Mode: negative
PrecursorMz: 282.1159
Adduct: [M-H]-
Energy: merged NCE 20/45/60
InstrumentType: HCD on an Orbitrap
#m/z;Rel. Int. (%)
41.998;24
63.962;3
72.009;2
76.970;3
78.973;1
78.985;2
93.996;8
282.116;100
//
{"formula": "C14H21NO3S", "smiles": "CC(C)Cc1ccc(C(C)C(=O)NS(C)(=O)=O)cc1", "name": "reparixin"}
